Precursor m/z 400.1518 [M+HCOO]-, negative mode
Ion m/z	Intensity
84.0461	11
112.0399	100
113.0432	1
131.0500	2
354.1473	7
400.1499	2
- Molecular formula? C19H21N3O4
- Note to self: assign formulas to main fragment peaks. 354.1473 C19H20N3O4-, 112.0399 C5H6NO2-, 84.0461 C4H6NO-
- Loss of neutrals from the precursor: CH2O2 (formic acid from the adduct) to 354.1473
- 2D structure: O=C(c1cc2cc(C)ccc2o1)N1CC(N2CC(C(=O)NC)CC2=O)C1
- What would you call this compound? N-methyl-1-[1-(5-methyl-1-benzofuran-2-carbonyl)azetidin-3-yl]-5-oxopyrrolidine-3-carboxamide
- MS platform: Bruker timsTOF Pro 2
- Which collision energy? stepped 20/40/60 eV
- Collision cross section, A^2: 201.1
